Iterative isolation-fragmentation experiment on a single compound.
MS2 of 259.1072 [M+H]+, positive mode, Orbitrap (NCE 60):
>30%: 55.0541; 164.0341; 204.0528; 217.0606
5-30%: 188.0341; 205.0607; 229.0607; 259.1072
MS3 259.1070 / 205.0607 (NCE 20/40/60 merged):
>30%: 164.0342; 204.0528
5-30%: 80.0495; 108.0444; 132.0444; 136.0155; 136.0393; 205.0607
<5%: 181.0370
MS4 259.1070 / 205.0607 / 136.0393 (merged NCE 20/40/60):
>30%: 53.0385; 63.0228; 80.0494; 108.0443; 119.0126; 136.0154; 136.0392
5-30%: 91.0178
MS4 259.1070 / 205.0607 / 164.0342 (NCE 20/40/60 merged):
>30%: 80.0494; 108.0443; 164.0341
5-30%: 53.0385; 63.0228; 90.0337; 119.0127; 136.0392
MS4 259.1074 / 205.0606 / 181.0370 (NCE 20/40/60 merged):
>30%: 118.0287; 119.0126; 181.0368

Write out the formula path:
C14H15N2O3+, minus C4H6 gives C10H9N2O3+, minus C2H3N gives C8H6NO3+
1. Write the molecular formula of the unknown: C14H14N2O3
2. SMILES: O=C(O)c1ccc2c(=O)n3c(nc2c1)CCCCC3
